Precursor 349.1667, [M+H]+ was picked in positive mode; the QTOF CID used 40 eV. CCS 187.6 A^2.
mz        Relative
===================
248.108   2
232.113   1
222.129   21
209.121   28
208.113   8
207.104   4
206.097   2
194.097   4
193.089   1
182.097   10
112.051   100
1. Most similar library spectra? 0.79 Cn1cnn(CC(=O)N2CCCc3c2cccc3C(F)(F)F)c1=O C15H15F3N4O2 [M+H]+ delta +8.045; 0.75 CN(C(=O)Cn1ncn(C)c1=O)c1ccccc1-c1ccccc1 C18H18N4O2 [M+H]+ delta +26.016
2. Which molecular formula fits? C20H20N4O2
3. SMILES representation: c1cccc(-c2ccc3c(c2)CCCN3C(=O)Cn2ncn(C)c2=O)c1
